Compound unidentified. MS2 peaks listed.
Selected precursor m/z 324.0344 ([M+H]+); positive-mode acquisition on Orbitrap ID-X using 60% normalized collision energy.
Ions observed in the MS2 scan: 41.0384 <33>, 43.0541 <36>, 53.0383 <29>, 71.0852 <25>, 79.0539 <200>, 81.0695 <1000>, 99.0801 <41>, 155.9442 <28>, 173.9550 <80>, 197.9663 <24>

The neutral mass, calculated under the [M+H]+ assumption, is 324.0344 - 1.0073 = 323.0271 Da.
Elemental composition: C13H14BrN3O2, +0.6 ppm, RDBE 8.
Main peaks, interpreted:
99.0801 C6H11O+, loss of C7H4BrN3O
81.0695 C6H9+, loss of C7H6BrN3O2
79.0539 C6H7+, loss of C7H8BrN3O2
43.0541 C3H7+, loss of C10H8BrN3O2
41.0384 C3H5+, loss of C10H10BrN3O2
Suggested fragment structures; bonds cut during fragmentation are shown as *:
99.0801 *C1CCC(C)(C)O1
Compound: CC1(C)CCC(c2nc(-c3ccc(Br)cn3)no2)O1; Formula: C13H14BrN3O2
